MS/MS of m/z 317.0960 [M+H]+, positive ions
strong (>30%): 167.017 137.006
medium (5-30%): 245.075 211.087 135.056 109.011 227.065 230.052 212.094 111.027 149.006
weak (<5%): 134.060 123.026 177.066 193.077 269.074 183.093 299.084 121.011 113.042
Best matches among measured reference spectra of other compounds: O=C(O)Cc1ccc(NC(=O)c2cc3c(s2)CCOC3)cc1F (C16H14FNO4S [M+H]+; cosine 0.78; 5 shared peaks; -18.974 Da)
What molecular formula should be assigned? C16H16N2O3S
Which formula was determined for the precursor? C16H17N2O3S+
Annotated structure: CC(=O)Nc1cccc(NC(=O)c2cc3c(s2)CCOC3)c1
So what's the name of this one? N-(3-acetamidophenyl)-4H,6H,7H-thieno[3,2-c]pyran-2-carboxamide
Which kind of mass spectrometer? Bruker timsTOF Pro 2
Energy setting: 40 eV
Collision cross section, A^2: 176.3
